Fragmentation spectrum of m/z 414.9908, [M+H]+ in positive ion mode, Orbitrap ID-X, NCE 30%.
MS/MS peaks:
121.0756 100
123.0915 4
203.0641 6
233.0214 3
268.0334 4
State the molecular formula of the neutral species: C15H14N2O4S4
Q: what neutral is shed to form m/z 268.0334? C4H3O2S2
Number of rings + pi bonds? 10
Inferred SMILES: Cc1cccc(NS(=O)(=O)c2cccs2)c1NS(=O)(=O)c1cccs1
Compound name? N-{2-methyl-6-[(2-thienylsulfonyl)amino]phenyl}-2-thiophenesulfonamide
